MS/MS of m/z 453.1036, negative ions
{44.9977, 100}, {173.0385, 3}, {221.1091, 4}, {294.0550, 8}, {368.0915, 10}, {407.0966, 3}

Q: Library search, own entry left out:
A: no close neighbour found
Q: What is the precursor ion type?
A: [M+HCOO]-
Q: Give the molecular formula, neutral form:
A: C20H19ClF2N2O3
Q: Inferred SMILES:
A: O=C(c1ccc(F)cc1)N1CCCN(C(=O)C(O)c2ccc(Cl)cc2F)CC1
Q: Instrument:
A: Orbitrap ID-X, MSn scans merged into one pseudo-MS2
Q: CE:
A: merged NCE 15/20/40/60
